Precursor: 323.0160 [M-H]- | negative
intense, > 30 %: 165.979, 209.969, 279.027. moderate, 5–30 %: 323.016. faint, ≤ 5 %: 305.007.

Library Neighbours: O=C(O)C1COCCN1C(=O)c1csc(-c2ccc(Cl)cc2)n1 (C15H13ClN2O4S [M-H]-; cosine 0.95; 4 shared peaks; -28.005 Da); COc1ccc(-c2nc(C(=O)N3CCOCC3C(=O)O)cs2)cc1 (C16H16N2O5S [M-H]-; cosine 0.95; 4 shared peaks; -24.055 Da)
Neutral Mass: 324.0238
Formula: C13H12N2O4S2
Fragments: 279.027 C12H11N2O2S2-, 165.979 C7H4NS2-
Neutral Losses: CO2 (carbon dioxide) to 279.027
Smiles: C1COCC(C(=O)O)N1C(=O)c1csc(-c2cccs2)n1
Instrument: Bruker timsTOF Pro 2
Collision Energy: 20 eV
Ccs: 242.3
